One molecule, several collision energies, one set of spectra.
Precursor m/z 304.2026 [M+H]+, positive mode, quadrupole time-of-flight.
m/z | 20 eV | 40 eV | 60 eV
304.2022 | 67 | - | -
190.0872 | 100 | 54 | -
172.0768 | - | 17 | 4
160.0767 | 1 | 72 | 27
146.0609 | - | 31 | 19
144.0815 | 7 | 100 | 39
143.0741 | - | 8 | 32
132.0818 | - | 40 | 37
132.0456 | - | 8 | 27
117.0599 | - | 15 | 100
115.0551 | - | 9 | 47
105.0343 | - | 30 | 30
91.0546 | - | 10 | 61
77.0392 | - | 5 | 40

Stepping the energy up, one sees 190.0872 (C11H12NO2+) lose its lead to 117.0599 (C8H7N+).
Product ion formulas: 190.0872 C11H12NO2+; 172.0768 C11H10NO+; 160.0767 C10H10NO+; 146.0609 C9H8NO+; 144.0815 C10H10N+; 143.0741 C10H9N+; 132.0818 C9H10N+; 132.0456 C8H6NO+
Which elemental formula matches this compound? C17H25N3O2
SMILES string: c1cccc(N2CCOCC2)c1C(=O)N1CCCC(NC)C1
